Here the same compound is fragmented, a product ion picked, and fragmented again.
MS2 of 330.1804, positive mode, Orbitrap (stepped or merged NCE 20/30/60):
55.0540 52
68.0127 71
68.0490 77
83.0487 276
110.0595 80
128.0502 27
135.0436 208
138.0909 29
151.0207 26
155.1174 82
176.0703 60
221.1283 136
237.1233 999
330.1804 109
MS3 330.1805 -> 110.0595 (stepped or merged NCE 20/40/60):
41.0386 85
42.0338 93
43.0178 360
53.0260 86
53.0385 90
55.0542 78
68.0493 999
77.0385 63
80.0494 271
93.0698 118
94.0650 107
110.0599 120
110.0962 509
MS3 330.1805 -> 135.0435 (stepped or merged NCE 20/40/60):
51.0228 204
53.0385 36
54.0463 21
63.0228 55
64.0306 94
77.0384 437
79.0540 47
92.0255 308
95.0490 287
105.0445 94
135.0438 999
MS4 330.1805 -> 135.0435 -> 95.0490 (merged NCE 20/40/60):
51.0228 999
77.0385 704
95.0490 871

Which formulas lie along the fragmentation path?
C18H24N3O3+ -(C12H16N2O2)-> C6H8NO+
{"adduct": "[M+H]+", "formula": "C18H23N3O3", "smiles": "CC1(C)CC(=O)CC(=NNC(=O)CCC(=O)Nc2ccccc2)C1"}
